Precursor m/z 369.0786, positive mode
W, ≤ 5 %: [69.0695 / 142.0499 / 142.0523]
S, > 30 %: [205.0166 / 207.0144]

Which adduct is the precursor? [M+H]+. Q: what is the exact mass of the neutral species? 368.0710. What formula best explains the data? C15H17ClN4O3S. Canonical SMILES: CS(=O)(=O)NC1CCN(C(=O)c2cnn(-c3ccc(Cl)cc3)c2)C1. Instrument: Bruker timsTOF Pro 2. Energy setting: 40 eV. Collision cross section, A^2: 186.8.
